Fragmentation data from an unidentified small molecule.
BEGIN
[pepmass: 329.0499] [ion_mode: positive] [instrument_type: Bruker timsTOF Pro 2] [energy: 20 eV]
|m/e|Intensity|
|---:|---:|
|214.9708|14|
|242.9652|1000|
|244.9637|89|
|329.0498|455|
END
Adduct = [M+H]+
Formula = C13H17BrN2O3
Smiles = COc1cc(C(=O)N2CCC(N)C2)cc(OC)c1Br
